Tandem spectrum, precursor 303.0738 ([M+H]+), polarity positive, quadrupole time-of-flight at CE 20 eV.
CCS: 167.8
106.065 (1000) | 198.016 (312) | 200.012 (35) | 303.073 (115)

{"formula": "C14H14N4S2", "smiles": "Cn1c(SCCc2ccccn2)nnc1-c1cccs1", "name": "2-(2-{[4-methyl-5-(thiophen-2-yl)-4H-1,2,4-triazol-3-yl]sulfanyl}ethyl)pyridine"}
